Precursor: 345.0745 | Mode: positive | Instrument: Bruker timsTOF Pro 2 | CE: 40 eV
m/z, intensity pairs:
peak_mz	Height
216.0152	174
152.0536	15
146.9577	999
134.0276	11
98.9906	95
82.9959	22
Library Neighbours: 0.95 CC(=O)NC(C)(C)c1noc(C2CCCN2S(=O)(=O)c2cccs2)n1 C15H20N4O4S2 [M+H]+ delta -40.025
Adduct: [M+H]+
Candidate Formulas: C14H17FN2O3S2 (+2.2 ppm), C17H16N2O2S2 (+5.5 ppm), C22H10F2O2 (+6.8 ppm), C22H8N4O (-7.5 ppm), C8H13F5N2O7 (+8.5 ppm); 114 CHNOPSFCl formulas within 10 ppm
Formula: C14H17FN2O3S2
Groups: amide, sulfonamide, pyrrolidine, thiophene
Smiles: O=C(C1CCCN1S(=O)(=O)c1cccs1)N1CCC=C(F)C1
